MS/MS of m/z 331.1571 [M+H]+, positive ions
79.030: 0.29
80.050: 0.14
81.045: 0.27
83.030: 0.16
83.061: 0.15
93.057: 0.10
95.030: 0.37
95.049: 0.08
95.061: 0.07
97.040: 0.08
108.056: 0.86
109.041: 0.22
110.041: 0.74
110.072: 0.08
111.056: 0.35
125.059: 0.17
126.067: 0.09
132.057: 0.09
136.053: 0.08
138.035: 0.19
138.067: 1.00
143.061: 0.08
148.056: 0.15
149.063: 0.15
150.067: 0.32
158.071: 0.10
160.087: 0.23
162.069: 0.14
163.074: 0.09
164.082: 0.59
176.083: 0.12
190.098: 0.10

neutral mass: 330.1492
candidate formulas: C17H19FN4O2 (+1.9 ppm), C12H20ClFN8 (+4.5 ppm), C11H21F3N4O4 (-5.0 ppm), C15H18F4N4 (+9.3 ppm); 50 CHNOPSFCl formulas within 10 ppm
formula: C17H19FN4O2
fragments: 160.087 C9H10N3+; 148.056 C9H7FN+; 138.035 C7H5FNO+; 110.041 C6H5FN+; 108.056 C5H6N3+; 95.030 C6H4F+; 83.061 C4H7N2+; 81.045 C4H5N2+
smiles: COc1nccnc1N1CCC(C(=O)Nc2cccc(F)c2)CC1
instrument: Bruker timsTOF Pro 2
collision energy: 60 eV
ccs: 176.1
